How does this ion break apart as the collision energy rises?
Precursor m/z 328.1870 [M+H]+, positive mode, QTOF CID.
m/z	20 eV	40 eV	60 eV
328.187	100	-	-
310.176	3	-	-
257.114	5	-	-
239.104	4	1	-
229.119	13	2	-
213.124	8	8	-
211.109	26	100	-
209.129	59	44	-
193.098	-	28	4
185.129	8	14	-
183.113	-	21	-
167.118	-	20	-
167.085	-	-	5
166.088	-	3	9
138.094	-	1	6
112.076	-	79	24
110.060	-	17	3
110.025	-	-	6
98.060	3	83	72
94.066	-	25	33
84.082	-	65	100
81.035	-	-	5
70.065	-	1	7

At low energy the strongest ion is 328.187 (C15H26N3O5+), but at high energy 84.082 (C5H10N+) outgrows it.
{"fragments": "229.119 C10H17N2O4+, 211.109 C10H15N2O3+, 209.129 C11H17N2O2+, 193.098 C10H13N2O2+, 185.129 C9H17N2O2+, 183.113 C9H15N2O2+, 167.118 C9H15N2O+, 112.076 C6H10NO+", "formula": "C15H25N3O5", "name": "2-hydroxy-2-methyl-3-{[1-(pyrrolidine-1-carbonyl)piperidin-3-yl]formamido}propanoic acid", "smiles": "CC(O)(CNC(=O)C1CCCN(C(=O)N2CCCC2)C1)C(=O)O"}
